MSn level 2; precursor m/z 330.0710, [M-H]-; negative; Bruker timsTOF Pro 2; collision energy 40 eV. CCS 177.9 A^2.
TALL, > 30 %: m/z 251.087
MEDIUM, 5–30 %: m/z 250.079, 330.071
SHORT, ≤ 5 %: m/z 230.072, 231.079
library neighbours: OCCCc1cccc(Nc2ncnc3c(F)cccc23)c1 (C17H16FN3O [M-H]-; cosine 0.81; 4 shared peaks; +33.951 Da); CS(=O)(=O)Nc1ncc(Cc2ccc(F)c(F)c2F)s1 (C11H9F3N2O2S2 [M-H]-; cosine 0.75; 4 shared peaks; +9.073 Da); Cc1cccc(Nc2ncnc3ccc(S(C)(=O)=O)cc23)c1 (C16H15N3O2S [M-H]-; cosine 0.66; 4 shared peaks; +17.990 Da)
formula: C16H14FN3O2S
smiles: Cc1ccc(Nc2ncnc3ccc(S(C)(=O)=O)cc23)cc1F
